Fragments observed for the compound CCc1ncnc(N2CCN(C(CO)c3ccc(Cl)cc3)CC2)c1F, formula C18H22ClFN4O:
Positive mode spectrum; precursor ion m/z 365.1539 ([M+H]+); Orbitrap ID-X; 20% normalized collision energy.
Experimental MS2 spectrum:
30-100%: [155.0257 211.1353]
5-30%: [168.0931 365.1531]
0-5%: [119.0490]
